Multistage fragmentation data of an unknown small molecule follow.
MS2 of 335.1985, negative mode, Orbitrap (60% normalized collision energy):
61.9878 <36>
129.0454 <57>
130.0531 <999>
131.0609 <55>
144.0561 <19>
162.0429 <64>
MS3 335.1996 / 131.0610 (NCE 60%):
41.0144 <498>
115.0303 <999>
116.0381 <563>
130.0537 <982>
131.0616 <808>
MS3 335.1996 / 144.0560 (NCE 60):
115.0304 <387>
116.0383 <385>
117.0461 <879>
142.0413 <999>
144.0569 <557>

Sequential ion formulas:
C19H23N6-, minus C11H16N4 gives C8H7N2-
C19H23N6-, minus C11H17N3 gives C8H6N3-
{"adduct": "[M-H]-", "formula": "C19H24N6", "smiles": "CCc1cc(N2CCC(NCc3ccc4nc[nH]c4c3)CC2)ncn1"}
